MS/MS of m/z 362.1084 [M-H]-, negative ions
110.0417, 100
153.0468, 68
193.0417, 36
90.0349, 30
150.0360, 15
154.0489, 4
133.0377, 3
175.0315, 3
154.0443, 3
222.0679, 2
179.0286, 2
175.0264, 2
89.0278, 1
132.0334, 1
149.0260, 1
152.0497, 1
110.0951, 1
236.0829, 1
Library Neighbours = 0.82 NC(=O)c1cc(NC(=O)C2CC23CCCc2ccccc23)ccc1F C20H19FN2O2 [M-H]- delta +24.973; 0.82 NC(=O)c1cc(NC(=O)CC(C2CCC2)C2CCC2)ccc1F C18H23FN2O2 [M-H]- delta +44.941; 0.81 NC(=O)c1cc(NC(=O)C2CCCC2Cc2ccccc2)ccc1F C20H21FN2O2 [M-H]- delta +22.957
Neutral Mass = 363.1150
Formula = C18H19ClFN3O2
Fragments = 193.0417 C9H6FN2O2-, 153.0468 C7H6FN2O-, 150.0360 C8H5FNO-, 110.0417 C6H5FN-, 90.0349 C6H4N-
Smiles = CCN(CC(=O)Nc1ccc(F)c(C(N)=O)c1)Cc1ccc(Cl)cc1
Instrument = Bruker timsTOF Pro 2
Collision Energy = 60 eV
Ccs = 191.5
